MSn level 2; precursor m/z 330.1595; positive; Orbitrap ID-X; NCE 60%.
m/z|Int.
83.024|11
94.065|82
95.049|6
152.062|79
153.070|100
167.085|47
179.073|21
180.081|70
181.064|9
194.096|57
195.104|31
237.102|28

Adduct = [M+H]+
Formula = C21H19N3O
Smiles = CC(=NNC(=O)Nc1ccccc1)c1ccc(-c2ccccc2)cc1
